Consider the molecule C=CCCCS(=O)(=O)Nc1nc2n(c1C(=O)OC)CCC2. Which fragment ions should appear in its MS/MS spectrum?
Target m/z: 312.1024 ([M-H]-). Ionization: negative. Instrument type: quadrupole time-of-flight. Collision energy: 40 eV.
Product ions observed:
30-100% | 284.071 [C11H14N3O4S-] / 125.035 [C5H5N2O2-] / 152.046 [C6H6N3O2-]
5-30% | 96.057 [C4H6N3-] / 107.050 / 151.039 / 180.078 [C8H10N3O2-] / 93.046 [C5H5N2-] / 312.103 [C13H18N3O4S-]
0-5% | 121.065 / 136.014 [C5H2N3O2-]
